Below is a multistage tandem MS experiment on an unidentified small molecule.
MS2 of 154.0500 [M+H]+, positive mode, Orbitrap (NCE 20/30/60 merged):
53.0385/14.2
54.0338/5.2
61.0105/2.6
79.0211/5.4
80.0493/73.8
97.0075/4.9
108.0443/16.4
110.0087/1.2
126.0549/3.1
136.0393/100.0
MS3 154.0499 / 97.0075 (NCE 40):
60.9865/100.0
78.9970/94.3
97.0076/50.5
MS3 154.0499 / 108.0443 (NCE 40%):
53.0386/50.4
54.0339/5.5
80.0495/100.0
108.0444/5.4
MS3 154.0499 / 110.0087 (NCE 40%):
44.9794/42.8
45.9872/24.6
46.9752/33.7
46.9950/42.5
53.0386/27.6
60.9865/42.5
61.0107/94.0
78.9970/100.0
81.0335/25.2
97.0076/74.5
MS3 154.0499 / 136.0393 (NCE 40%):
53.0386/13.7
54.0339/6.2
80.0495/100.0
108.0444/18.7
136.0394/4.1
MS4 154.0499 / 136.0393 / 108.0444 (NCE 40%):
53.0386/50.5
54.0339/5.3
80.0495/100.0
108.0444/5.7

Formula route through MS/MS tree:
C7H8NO3+, minus CH2O2 gives C6H6NO+
C7H8NO3+, minus H2O gives C7H6NO2+, minus CO gives C6H6NO+
State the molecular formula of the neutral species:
C7H7NO3
To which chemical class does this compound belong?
Benzene and substituted derivatives / Benzoic acids and derivatives
NP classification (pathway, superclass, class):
Amino acids and Peptides; Small peptides; Aminoacids
Putative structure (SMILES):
Nc1c(O)cccc1C(=O)O
Name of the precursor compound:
2-Amino-3-hydroxybenzoic acid
